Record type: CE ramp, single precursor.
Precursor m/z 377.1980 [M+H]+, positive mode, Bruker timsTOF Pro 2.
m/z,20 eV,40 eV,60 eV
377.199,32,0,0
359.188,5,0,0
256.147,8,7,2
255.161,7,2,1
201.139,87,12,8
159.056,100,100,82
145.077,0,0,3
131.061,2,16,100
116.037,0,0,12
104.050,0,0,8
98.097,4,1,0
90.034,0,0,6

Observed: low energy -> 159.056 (C9H7N2O+) base peak; high energy -> 131.061 (C8H7N2+) base peak.
Fragments: 201.139 C13H17N2+, 159.056 C9H7N2O+, 131.061 C8H7N2+, 116.037 C7H4N2+
Formula: C22H24N4O2
Smiles: c1nc2cc(C(=O)N3CCCCC3CNC(=O)c3ccccc3)ccc2n1C
